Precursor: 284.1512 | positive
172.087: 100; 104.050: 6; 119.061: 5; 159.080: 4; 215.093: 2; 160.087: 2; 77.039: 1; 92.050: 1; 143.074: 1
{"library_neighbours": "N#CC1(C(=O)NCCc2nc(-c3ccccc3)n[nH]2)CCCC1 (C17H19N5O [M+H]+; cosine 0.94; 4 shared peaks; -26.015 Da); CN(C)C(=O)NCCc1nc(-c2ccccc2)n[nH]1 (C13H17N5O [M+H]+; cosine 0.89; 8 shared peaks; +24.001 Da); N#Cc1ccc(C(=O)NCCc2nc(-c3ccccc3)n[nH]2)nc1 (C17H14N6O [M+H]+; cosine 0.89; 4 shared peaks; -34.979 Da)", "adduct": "[M+H]+", "neutral_mass": "283.1433", "formula": "C15H17N5O", "fragments": "172.087 C10H10N3+, 119.061 C7H7N2+", "smiles": "CC(C)(C#N)C(=O)NCCc1nc(-c2ccccc2)n[nH]1", "instrument": "Bruker timsTOF Pro 2", "collision_energy": "40 eV", "ccs": "169.2"}
